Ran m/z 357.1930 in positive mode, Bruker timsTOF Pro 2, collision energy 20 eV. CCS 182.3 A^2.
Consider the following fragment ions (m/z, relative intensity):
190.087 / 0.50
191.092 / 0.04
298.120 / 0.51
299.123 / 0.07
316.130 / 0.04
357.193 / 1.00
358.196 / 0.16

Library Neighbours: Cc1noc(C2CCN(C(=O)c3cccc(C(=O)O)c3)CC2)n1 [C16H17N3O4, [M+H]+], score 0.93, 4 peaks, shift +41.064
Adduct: [M+H]+
Candidate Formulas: C16H31ClF2N2S (-2.1 ppm), C19H24N4O3 (+2.5 ppm), C15H32O7S (-3.2 ppm), C14H24F4N4O2 (+6.1 ppm); 48 CHNOPSFCl formulas within 10 ppm
Formula: C19H24N4O3
Precursor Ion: C19H25N4O3+
Smiles: CCN(C)C(=O)c1cccc(C(=O)N2CCC(c3nc(C)no3)CC2)c1
